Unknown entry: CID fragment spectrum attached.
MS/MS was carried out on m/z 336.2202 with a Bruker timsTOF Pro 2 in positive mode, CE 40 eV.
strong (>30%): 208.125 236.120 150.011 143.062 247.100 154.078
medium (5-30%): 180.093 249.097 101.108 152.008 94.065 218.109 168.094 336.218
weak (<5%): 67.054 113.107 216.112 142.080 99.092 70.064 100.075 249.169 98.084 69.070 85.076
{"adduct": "[M+H]+", "formula": "C17H26FN5O", "rdbe": "7", "smiles": "CCc1ncnc(N2CCCC(C(=O)N3CCN(C)CC3)C2)c1F", "name": "4-ethyl-5-fluoro-6-[3-(4-methylpiperazine-1-carbonyl)piperidin-1-yl]pyrimidine"}
